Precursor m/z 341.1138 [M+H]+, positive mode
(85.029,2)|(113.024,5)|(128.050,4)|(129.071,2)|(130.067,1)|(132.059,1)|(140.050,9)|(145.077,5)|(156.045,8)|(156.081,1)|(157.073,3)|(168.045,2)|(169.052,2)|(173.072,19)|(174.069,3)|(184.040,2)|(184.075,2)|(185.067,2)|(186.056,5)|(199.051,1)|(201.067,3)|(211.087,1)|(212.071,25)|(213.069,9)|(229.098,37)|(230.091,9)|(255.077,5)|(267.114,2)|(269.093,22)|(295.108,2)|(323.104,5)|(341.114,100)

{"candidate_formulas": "C8H20ClF3N6OS (+1.6 ppm), C14H12F4N6 (+1.7 ppm), C18H16N2O5 (+1.8 ppm), C12H21ClN2O7 (+8.2 ppm); 86 CHNOPSFCl formulas within 10 ppm", "formula": "C18H16N2O5", "rdbe": "12", "smiles": "n1c(NC(=O)C2CC2C(=O)O)cccc1-c1ccc2c(c1)OCCO2", "instrument": "Bruker timsTOF Pro 2", "collision_energy": "20/40/60 eV combined", "ccs": "186.3"}
